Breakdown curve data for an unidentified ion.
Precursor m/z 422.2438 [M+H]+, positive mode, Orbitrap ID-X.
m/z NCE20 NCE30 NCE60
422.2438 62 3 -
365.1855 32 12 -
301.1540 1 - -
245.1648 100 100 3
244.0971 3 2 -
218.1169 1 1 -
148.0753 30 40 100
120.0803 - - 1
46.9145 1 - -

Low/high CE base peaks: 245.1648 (C15H21N2O+) / 148.0753 (C9H10NO+).
fragments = 365.1855 C22H25N2O3+; 245.1648 C15H21N2O+; 148.0753 C9H10NO+
formula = C25H31N3O3
smiles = CN(C)c1ccc(C(=O)N2CCCC(COc3ccc(C(=O)NC4CC4)cc3)C2)cc1
name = N-CYCLOPROPYL-4-({1-[4-(DIMETHYLAMINO)BENZOYL]PIPERIDIN-3-YL}METHOXY)BENZAMIDE
